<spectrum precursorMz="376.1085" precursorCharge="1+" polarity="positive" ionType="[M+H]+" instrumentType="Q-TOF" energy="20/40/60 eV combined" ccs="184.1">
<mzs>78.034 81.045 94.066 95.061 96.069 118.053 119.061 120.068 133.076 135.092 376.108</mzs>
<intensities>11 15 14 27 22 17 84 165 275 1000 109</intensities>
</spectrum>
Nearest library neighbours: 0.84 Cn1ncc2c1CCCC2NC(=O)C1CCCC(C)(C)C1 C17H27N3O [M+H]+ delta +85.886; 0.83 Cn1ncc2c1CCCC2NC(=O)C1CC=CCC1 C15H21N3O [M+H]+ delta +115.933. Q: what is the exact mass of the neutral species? 375.1001. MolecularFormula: C16H17N5O4S. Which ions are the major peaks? 135.092 C8H11N2+; 133.076 C8H9N2+; 120.068 C7H8N2+; 119.061 C7H7N2+. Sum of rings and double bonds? 11. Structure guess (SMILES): Cn1ccnc1C(NS(=O)(=O)c1ccc2[nH]c(=O)[nH]c(=O)c2c1)C1CC1. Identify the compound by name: N-[cyclopropyl(1-methyl-1H-imidazol-2-yl)methyl]-2,4-dioxo-1,2,3,4-tetrahydroquinazoline-6-sulfonamide.
